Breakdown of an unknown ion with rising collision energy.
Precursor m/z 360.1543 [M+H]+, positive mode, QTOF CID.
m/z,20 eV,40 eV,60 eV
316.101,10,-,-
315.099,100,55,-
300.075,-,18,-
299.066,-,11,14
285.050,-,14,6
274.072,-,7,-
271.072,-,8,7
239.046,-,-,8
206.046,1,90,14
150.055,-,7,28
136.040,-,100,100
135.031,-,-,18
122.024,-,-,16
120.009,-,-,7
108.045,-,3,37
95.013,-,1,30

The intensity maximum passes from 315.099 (C16H15N2O5+) at low energy to 136.040 (C7H6NO2+) at high energy.
What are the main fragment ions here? 315.099 C16H15N2O5+; 299.066 C15H11N2O5+; 206.046 C10H8NO4+; 150.055 C8H8NO2+; 136.040 C7H6NO2+; 135.031 C7H5NO2+; 122.024 C6H4NO2+; 108.045 C6H6NO+
What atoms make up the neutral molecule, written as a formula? C18H21N3O5
Connectivity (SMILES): COc1ccc(C(=O)Nc2cc(OC)c(OC)cc2C(=O)N(C)C)cn1
